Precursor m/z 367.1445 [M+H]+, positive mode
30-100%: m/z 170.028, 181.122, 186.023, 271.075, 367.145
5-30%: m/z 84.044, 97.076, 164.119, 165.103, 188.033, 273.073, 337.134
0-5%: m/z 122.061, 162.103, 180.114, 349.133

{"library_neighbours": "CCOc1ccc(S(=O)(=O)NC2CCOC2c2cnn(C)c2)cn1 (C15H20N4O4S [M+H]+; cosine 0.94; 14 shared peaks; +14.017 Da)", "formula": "C16H22N4O4S", "smiles": "CCOc1ccc(S(=O)(=O)NC2CCOC2c2cnn(CC)c2)cn1", "instrument": "Bruker timsTOF Pro 2", "collision_energy": "20 eV", "ccs": "191.0"}
